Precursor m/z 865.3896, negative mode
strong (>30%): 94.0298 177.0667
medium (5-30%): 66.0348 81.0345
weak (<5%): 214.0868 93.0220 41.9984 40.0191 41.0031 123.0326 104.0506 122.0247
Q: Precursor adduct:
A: [M-H]-
Q: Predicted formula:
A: C45H54N8O10
Q: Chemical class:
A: Peptidomimetics / Depsipeptides
Q: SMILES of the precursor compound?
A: CCC1NC(=O)C(NC(=O)c2ncccc2O)C(C)OC(=O)C(c2ccccc2)NC(=O)C2CC(=O)CCN2C(=O)C(Cc2ccc(N(C)C)cc2)N(C)C(=O)C2CCCN2C1=O
Q: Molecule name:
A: Pristinamycin IA
Q: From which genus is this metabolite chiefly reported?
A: Streptomyces
Q: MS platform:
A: Orbitrap ID-X, MSn scans merged into one pseudo-MS2
Q: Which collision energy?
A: merged NCE 20/30/40/60
